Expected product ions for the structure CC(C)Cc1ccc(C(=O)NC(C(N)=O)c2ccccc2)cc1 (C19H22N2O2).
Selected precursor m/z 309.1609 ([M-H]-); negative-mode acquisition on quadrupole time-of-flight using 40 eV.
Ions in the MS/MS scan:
77.039 2 C6H5-
102.034 9 C7H4N-
104.050 34 C7H6N-
105.045 3
132.047 27 C8H6NO-
266.155 100 C18H20NO-
267.164 12 C18H21NO-
CCS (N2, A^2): 186.3
